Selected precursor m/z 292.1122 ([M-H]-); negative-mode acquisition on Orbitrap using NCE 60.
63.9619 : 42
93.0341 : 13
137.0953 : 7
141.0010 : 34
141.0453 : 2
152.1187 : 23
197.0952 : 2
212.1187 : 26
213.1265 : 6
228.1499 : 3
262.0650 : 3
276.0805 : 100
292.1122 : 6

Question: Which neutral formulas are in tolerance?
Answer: C12H21FNO4P (+0.9 ppm), C14H19N3O2S (-1.1 ppm), C9H20ClN7S (+1.8 ppm), C22H15N (-3.3 ppm), C16H20ClNO2 (+4.2 ppm); 13 CHNOPSFCl formulas within 5 ppm
Question: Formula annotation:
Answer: C14H19N3O2S
Question: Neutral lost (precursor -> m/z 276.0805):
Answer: CH4
Question: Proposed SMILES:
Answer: Cn1nc(C(C)(C)C)cc1NS(=O)(=O)c1ccccc1
Question: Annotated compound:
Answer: N-(3-tert-butyl-1-methyl-1H-pyrazol-5-yl)benzenesulfonamide
